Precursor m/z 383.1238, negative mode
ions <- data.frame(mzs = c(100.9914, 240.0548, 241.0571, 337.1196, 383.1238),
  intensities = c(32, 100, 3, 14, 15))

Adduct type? [M+HCOO]-
Which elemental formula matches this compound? C14H19ClN6O2
Please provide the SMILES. Cn1cnnc1CC1(O)CCCN(C(=O)Cn2cc(Cl)cn2)C1
Which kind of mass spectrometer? Bruker timsTOF Pro 2
Which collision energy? stepped 20/40/60 eV
Collision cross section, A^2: 185.6
